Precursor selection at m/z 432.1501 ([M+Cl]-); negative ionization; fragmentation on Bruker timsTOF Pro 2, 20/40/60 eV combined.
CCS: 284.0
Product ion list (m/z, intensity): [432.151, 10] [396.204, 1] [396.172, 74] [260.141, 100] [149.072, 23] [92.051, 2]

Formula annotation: C22H24FN3O3
Notes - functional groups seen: amide; benzene ring; piperidine; aryl fluoride
Name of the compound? 1-[2-(4-fluorophenyl)acetyl]-N-[3-(methylcarbamoyl)phenyl]piperidine-3-carboxamide
What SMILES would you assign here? CNC(=O)c1cccc(NC(=O)C2CCCN(C(=O)Cc3ccc(F)cc3)C2)c1
